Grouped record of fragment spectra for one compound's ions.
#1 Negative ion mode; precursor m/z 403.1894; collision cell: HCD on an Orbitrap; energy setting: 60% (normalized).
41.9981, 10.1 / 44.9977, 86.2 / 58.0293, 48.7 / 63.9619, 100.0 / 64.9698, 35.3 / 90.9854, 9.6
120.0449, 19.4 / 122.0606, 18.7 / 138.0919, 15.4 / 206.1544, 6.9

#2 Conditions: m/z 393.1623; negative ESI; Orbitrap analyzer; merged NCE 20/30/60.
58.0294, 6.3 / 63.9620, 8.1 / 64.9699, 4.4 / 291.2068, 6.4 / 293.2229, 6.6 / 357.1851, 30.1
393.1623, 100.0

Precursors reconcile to 358.1912 from 403.1894 as [M+HCOO]-, 358.1929 from 393.1623 as [M+Cl]-.
- Suggest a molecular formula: C17H30N2O4S
- Main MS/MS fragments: from the [M+HCOO]- precursor, 122.0606 C7H8NO-; 120.0449 C7H6NO-; 64.9698 HO2S-; 63.9619 O2S-; 58.0293 C2H4NO-
- SMILES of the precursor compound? CC(=O)N1CC2(C1)C(C(=O)NC(C)(C)CC(C)(C)C)CCS2(=O)=O
